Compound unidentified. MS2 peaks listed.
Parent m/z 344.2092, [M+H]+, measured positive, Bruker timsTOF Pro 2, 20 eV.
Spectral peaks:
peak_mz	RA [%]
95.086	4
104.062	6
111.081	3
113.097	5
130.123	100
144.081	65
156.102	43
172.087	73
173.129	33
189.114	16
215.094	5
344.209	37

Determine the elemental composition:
C18H25N5O2
Top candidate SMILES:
CC(NC(=O)NCCC1CCCCO1)c1ccc(-n2ccnn2)cc1
